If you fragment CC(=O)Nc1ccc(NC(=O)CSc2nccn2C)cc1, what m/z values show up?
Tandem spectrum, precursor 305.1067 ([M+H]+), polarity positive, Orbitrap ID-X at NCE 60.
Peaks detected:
# S (>30%)
127.0322 [C5H7N2S+]
# M (5-30%)
82.0522 [C4H6N2+],83.0601 [C4H7N2+],95.0601,113.0166 [C4H5N2S+],121.0758 [C7H9N2+],132.0680 [C8H8N2+],155.0273 [C6H7N2OS+]
